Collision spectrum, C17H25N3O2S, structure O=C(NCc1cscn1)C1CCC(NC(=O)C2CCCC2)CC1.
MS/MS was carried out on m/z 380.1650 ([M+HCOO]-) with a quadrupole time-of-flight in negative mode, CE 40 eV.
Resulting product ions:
major [above 30% of base peak]: 219.150 [C13H19N2O-]	237.162 [C13H21N2O2-]	334.159 [C17H24N3O2S-]. moderate [5-30%]: 89.024	113.018 [C4H5N2S-].
Collision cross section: 194.7
